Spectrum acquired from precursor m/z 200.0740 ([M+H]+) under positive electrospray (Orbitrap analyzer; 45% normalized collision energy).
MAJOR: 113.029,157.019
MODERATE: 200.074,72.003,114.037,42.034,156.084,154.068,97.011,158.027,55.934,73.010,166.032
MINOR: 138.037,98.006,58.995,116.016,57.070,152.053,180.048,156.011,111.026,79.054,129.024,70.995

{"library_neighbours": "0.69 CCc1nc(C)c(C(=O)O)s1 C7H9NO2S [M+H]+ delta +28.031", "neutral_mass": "199.0667", "formula": "C9H13NO2S", "groups": "carboxylic acid, thiazole", "smiles": "Cc1nc(CC(C)C)c(C(=O)O)s1"}
